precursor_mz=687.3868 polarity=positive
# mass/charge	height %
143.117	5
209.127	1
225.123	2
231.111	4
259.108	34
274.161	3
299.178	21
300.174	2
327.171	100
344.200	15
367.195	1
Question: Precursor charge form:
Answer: [2M+H]+
Question: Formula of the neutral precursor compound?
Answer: C19H25N3O3
Question: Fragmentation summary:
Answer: 327.171 C19H23N2O3+, 259.108 C14H15N2O3+, 143.117 C7H15N2O+
Question: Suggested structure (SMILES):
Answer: NC(=O)CN(C(=O)C1CC(=O)N(Cc2ccccc2)C1)C1CCCC1
Question: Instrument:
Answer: Bruker timsTOF Pro 2
Question: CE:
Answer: 40 eV
Question: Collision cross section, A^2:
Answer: 260.2
